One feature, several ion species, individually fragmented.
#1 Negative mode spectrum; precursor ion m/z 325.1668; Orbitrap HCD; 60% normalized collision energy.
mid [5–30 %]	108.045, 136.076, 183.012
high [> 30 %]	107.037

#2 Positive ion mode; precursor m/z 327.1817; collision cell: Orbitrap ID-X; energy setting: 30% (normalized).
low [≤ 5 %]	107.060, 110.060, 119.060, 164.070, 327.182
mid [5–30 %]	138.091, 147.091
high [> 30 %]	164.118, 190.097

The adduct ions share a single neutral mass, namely 326.1741 from 325.1668 as [M-H]-, 326.1744 from 327.1817 as [M+H]+.
formula: C18H22N4O2
fragments: from the [M+H]+ precursor, 190.097 C10H12N3O+, 164.118 C9H14N3+, 147.091 C9H11N2+, 138.091 C8H12NO+
smiles: CCOc1cccc(NC(=O)NC2CCN(c3ccccn3)C2)c1
